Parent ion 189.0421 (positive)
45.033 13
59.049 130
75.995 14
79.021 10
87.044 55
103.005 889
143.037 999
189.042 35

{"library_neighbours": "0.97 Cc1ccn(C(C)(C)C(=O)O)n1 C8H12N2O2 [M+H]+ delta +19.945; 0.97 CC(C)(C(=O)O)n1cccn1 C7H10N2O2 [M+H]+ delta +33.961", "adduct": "[M+H]+", "neutral_mass": "188.0353", "candidate_formulas": "C6H9N2O3P (-1.4 ppm), C5H5FN4O3 (+1.4 ppm), C7H9ClN2O2 (-2.3 ppm)", "formula": "C7H9ClN2O2", "fragments": "143.037 C6H8ClN2+, 103.005 C3H4ClN2+, 59.049 C3H7O+", "smiles": "CC(C)(C(=O)O)n1cc(Cl)cn1", "instrument": "Orbitrap ID-X", "collision_energy": "NCE 30"}
